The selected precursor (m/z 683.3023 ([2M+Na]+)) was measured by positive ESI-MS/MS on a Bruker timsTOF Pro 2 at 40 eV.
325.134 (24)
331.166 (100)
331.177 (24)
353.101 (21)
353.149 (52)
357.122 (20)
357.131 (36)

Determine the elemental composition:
C18H22N2O4
